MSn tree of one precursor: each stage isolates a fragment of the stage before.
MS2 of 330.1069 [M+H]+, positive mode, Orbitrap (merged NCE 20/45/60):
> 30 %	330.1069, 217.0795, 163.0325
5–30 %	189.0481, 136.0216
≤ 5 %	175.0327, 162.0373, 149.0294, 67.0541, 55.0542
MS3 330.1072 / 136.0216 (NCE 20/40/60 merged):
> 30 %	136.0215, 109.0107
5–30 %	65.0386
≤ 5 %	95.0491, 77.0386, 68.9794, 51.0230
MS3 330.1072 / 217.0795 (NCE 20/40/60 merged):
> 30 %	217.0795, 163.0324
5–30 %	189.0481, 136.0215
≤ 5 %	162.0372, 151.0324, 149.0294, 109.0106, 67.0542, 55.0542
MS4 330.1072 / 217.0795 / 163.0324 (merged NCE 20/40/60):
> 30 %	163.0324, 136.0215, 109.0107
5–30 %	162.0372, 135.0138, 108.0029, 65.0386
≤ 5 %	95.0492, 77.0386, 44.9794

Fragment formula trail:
C17H17FN3OS+, minus C10H11FN2O gives C7H6NS+
C17H17FN3OS+, minus C5H4FNO gives C12H13N2S+, minus C4H6 gives C8H7N2S+
{"formula": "C17H16FN3OS", "smiles": "Fc1ccc(OCC2CCN(c3nc4ccccc4s3)C2)nc1", "name": "2-(3-{[(5-fluoropyridin-2-yl)oxy]methyl}pyrrolidin-1-yl)-1,3-benzothiazole"}
